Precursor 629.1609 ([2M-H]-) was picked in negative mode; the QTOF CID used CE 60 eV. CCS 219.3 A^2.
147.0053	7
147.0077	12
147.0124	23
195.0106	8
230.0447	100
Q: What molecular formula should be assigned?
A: C13H12F3N3O3
Q: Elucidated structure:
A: CCC(NC(=O)c1cc(F)c(F)c(O)c1F)c1noc(C)n1
